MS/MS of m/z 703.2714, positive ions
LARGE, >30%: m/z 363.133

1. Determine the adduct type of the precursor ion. [2M+Na]+
2. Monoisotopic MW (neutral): 340.1423
3. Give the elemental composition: C19H20N2O4
4. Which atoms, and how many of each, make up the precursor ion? C38H40N4NaO8+
5. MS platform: Bruker timsTOF Pro 2
6. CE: 20 eV
7. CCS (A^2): 268.9
